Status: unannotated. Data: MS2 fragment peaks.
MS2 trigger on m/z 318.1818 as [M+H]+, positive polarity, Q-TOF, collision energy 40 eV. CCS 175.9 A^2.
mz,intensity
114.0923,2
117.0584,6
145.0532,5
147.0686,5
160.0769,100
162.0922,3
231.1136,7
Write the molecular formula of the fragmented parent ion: C17H24N3O3+. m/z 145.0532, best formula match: C9H7NO+. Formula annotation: C17H23N3O3. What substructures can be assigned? amide, methoxy, tertiary amine, benzene ring, indole, morpholine. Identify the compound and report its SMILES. COc1ccc2c(ccn2CC(=O)NCCN2CCOCC2)c1.
